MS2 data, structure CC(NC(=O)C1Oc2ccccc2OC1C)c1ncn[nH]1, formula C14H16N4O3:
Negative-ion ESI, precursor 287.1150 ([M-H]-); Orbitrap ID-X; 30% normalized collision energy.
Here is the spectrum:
>30%: m/z 94.041 [C4H4N3-]; 108.022 [C6H4O2-]; 111.067 [C4H7N4-]; 175.040 [C10H7O3-]; 179.094 [C8H11N4O-]; 192.067 [C10H10NO3-]
5-30%: m/z 109.029 [C6H5O2-]; 149.061 [C9H9O2-]
